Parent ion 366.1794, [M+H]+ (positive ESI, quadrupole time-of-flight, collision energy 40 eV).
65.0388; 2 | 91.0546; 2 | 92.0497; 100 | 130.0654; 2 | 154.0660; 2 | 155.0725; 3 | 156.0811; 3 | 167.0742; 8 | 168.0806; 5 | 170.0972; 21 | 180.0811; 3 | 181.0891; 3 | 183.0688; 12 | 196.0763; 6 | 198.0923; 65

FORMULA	C19H22F3N3O
DIAGNOSTIC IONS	91.0546 = benzyl/tropylium
SMILES	FC(F)(F)CN1CCC(NCc2ccccc2OCc2cccnc2)C1
